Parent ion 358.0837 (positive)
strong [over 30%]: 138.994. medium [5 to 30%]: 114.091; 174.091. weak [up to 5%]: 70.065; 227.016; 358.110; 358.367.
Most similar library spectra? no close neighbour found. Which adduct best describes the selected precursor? [M+H]+. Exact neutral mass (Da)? 357.0768. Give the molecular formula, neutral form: C19H16ClNO4. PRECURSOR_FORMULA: C19H17ClNO4+. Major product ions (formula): 174.091 C11H12NO+; 138.994 C7H4ClO+. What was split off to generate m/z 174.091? C8H5ClO3. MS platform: Orbitrap ID-X. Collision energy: 20% (normalized).
